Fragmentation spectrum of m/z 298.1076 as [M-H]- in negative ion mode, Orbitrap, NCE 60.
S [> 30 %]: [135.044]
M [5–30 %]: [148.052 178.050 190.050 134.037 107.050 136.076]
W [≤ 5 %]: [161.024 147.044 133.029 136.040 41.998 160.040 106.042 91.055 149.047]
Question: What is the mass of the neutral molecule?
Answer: 299.1158
Question: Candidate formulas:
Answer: C12H26ClNOS2 (+1.5 ppm), C18H18FNS (+1.6 ppm), C17H17NO4 (-2.9 ppm), C10H22NO7P (+5.0 ppm); 17 CHNOPSFCl formulas within 5 ppm
Question: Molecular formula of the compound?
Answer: C17H17NO4
Question: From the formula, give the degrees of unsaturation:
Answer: 10
Question: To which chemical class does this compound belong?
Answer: Phenylpropanoids and polyketides / Cinnamic acids and derivatives
Question: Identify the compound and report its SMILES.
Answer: C(CNC(=O)C=Cc1ccc(O)c(O)c1)c1ccc(O)cc1
Question: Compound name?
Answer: n-trans-caffeoyltyramine
